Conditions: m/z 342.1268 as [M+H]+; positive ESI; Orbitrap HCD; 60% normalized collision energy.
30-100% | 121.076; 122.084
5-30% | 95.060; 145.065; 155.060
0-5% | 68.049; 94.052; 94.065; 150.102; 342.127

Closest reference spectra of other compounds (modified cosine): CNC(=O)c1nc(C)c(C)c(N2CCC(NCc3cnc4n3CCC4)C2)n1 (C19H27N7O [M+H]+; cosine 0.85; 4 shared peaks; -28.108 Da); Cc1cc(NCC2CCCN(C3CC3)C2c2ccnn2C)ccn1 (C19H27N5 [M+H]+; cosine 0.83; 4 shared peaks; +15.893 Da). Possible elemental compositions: C18H19N3O2S (-0.8 ppm), C15H23ClF3NS (+1.0 ppm), C7H19ClF3N7O3 (+1.5 ppm), C14H22ClF2NO4 (-3.0 ppm); 33 CHNOPSFCl formulas within 5 ppm. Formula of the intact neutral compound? C18H19N3O2S. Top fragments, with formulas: 122.084 C7H10N2+; 121.076 C7H9N2+; 95.060 C5H7N2+. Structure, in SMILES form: Cc1cnn(CC2CN(S(=O)(=O)c3cccc4ccccc34)C2)c1.
